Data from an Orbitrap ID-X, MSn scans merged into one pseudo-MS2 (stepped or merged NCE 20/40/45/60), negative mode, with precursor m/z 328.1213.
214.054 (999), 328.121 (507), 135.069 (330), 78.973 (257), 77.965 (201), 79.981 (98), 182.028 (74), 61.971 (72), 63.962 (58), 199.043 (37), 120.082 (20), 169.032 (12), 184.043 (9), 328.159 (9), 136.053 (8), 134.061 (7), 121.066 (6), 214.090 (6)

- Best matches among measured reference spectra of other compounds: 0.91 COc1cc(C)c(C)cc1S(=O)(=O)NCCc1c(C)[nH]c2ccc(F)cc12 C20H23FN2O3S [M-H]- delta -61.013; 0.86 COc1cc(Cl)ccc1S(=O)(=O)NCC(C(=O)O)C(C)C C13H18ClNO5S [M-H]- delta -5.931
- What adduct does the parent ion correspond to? [M-H]-
- Candidate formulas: C15H23NO5S (-3.4 ppm), C11H19F4N5S (-3.5 ppm), C10H22Cl2FN7 (-3.6 ppm), C12H25Cl2N3O3 (+3.9 ppm), C13H22F3NO3S (+4.0 ppm); 23 CHNOPSFCl formulas within 5 ppm
- So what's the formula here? C15H23NO5S
- formula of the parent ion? C15H22NO5S-
- Assign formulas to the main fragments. 214.054 C9H12NO3S-; 199.043 C9H11O3S-; 182.028 C8H8NO2S-; 79.981 H2NO2S-; 78.973 HNO2S-; 77.965 NO2S-; 63.962 O2S-; 61.971 NOS-
- Structure, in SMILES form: COc1cc(C)c(C)cc1S(=O)(=O)NCC1(O)CCOCC1
